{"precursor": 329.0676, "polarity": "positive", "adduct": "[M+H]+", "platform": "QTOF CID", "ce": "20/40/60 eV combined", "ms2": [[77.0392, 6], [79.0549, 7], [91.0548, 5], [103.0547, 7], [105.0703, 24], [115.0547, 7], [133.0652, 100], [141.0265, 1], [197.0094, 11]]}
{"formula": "C15H12ClF3N2O", "smiles": "OC1Cc2ccccc2C1Nc1ncc(C(F)(F)F)cc1Cl"}
